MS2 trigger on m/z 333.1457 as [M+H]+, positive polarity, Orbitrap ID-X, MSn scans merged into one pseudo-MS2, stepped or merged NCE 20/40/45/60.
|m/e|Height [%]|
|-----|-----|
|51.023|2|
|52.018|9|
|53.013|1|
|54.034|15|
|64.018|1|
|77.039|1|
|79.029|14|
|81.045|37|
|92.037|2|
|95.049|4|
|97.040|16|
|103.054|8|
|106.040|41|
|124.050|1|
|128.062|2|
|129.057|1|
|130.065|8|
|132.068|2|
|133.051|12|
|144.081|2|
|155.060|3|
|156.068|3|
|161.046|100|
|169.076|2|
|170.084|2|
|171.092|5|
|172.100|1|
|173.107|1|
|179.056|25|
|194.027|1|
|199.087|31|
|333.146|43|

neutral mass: 332.1386
formula: C18H16N6O
fragments: 199.087 C12H11N2O+, 171.092 C11H11N2+, 161.046 C7H5N4O+, 133.051 C6H5N4+, 81.045 C4H5N2+, 79.029 C4H3N2+
smiles: Cc1cc(C)n(-c2ccc(C(=O)Nc3cn4cccnc4n3)cc2)n1
